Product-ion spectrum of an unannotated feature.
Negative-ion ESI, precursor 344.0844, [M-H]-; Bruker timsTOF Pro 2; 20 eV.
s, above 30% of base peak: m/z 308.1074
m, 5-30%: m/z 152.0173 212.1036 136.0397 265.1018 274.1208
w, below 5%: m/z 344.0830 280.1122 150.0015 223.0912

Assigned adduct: [M-H]-. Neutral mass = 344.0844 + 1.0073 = 345.0917 Da.
Mass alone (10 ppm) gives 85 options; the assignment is C14H20ClN3O3S, error +0.8 ppm, RDBE 6.
Top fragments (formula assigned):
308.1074 C14H18N3O3S-, loss of hydrogen chloride (ClH)
265.1018 C13H17N2O2S-, loss of CH2ClNO
212.1036 C9H14N3O3-, loss of C5H5ClS
152.0173 C7H6NOS-, loss of C7H13ClN2O2
Substructures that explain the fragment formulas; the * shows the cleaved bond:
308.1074 *c1ccc(CC(=O)NCC(=O)NCCN2CCOCC2)s1
212.1036 *C(=O)NCC(=O)NCCN1CCOCC1
152.0173 *CNC(=O)Cc1ccc(*)s1
Identified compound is 2-[2-(5-chlorothiophen-2-yl)acetamido]-N-[2-(morpholin-4-yl)ethyl]acetamide; C14H20ClN3O3S; O=C(CNC(=O)Cc1ccc(Cl)s1)NCCN1CCOCC1
